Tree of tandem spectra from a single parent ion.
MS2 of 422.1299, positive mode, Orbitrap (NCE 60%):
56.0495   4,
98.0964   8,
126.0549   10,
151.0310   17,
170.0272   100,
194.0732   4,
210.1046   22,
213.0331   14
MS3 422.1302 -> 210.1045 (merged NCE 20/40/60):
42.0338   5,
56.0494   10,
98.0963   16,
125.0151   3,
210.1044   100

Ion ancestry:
C20H25ClN3O3S+ -(C8H8N2O3S)-> C12H17ClN+
ADDUCT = [M+H]+
FORMULA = C20H24ClN3O3S
SMILES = CC1(c2ccc(Cl)cc2)CCN(C(=O)NCc2ncccc2S(C)(=O)=O)CC1
